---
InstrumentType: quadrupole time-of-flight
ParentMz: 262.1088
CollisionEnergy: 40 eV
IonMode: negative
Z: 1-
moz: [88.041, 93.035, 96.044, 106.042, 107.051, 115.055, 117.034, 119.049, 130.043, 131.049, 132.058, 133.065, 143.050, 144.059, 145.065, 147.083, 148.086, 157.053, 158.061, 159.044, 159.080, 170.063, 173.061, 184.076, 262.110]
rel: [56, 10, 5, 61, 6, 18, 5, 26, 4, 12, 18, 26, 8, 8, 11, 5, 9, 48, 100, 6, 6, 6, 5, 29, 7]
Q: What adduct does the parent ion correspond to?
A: [M-H]-
Q: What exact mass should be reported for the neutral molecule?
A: 263.1158
Q: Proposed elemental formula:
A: C14H17NO4
Q: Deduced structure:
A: COc1ccccc1C1CC1C(=O)NC(C)C(=O)O
